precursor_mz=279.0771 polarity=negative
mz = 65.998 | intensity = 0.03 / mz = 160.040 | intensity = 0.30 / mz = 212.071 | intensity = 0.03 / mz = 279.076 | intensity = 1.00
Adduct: [M-H]-
Candidate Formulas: C13H16ClF3O (+0.7 ppm), C8H16N4O5S (+0.8 ppm), C16H12N2O3 (-1.5 ppm), C10H17ClF4O2 (-3.4 ppm); 20 CHNOPSFCl formulas within 5 ppm
Formula: C16H12N2O3
Fragments: 160.040 C9H6NO2-
Smiles: N#CC(=Cc1ccc(O)c(O)c1)C(=O)Nc1ccccc1
Instrument: Orbitrap ID-X
Collision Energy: NCE 20
